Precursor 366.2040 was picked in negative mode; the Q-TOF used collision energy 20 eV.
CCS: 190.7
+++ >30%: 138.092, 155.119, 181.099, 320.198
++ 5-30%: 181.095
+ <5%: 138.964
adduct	[M+HCOO]-
formula	C17H27N3O3
smiles	Cc1cc(C(C)NC(=O)NCCC(=O)NC2CCCC2)c(C)o1
